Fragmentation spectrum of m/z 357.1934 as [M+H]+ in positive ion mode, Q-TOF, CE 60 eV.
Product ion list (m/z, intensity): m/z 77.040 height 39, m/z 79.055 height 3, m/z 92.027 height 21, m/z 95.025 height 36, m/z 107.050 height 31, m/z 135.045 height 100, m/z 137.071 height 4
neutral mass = 356.1848
fragments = 135.045 C8H7O2+; 95.025 C4H3N2O+; 77.040 C6H5+
formula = C19H24N4O3
groups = amide; methoxy; benzene ring; piperazine; imidazole
name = 1-(4-methoxybenzoyl)-4-[1-(propan-2-yl)-1H-imidazole-4-carbonyl]piperazine
smiles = COc1ccc(C(=O)N2CCN(C(=O)c3cn(C(C)C)cn3)CC2)cc1
